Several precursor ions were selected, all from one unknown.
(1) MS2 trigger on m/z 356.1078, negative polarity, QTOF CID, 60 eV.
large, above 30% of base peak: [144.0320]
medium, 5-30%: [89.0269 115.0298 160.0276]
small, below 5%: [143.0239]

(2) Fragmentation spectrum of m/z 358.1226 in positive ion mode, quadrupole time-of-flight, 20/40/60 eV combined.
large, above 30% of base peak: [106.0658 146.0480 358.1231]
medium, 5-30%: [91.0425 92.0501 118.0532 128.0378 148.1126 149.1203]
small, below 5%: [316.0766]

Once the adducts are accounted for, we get 357.1151 from 356.1078 as [M-H]-; 357.1153 from 358.1226 as [M+H]+.
Q: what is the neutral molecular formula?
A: C18H19N3O3S
Q: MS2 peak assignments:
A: from the [M+H]+ precursor, 149.1203 C10H15N+; 148.1126 C10H14N+; 146.0480 C8H6N2O+; 118.0532 C7H6N2+; 106.0658 C7H8N+
Q: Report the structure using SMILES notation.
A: CCCCc1ccc(NS(=O)(=O)c2ccc3[nH]c(=O)cnc3c2)cc1
